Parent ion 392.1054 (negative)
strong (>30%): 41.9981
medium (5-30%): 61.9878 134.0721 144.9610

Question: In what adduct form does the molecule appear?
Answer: [M-H]-
Question: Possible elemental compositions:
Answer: C18H21Cl2N5O (+0.9 ppm), C13H21Cl2F4N5 (+4.2 ppm), C15H27Cl2F2NO2S (+4.9 ppm); 79 CHNOPSFCl formulas within 5 ppm
Question: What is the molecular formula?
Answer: C18H21Cl2N5O
Question: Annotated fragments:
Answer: 134.0721 C7H8N3-; 41.9981 CNO-
Question: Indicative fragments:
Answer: 41.9981 = cyanate
Question: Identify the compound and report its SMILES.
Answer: c1(Cl)cc(C2CCCN2C(=O)NC2CCc3nc(C)nn3C2)ccc1Cl
Question: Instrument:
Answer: Orbitrap ID-X
Question: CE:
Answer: NCE 60
